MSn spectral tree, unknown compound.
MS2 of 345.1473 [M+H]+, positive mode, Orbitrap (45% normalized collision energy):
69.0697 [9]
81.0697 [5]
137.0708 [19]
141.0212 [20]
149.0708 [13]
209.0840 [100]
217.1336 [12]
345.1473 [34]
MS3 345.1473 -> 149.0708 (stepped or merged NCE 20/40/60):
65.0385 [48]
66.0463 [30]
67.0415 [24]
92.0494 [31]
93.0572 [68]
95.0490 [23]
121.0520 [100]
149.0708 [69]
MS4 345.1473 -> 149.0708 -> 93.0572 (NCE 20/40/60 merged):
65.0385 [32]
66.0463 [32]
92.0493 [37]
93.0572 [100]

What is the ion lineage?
C18H22ClN4O+ -(C10H13ClN2)-> C8H9N2O+
1. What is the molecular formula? C18H21ClN4O
2. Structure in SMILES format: C1CC1c1ccc(=O)n(CC2CCN(c3ccncc3Cl)CC2)n1
3. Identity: 2-{[1-(3-chloropyridin-4-yl)piperidin-4-yl]methyl}-6-cyclopropyl-2,3-dihydropyridazin-3-one
